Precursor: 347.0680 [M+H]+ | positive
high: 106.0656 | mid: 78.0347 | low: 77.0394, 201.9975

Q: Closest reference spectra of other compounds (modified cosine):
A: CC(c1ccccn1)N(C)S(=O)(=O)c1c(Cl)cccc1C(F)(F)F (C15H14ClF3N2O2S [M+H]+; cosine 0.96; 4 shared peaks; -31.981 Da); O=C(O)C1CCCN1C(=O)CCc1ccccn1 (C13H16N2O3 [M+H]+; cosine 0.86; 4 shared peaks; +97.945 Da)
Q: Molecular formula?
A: C14H13F3N2O3S
Q: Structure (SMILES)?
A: CC(NS(=O)(=O)c1ccccc1OC(F)(F)F)c1ccccn1
Q: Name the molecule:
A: N-[1-(pyridin-2-yl)ethyl]-2-(trifluoromethoxy)benzene-1-sulfonamide
Q: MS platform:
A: Bruker timsTOF Pro 2
Q: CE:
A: 40 eV
Q: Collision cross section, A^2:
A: 166.2
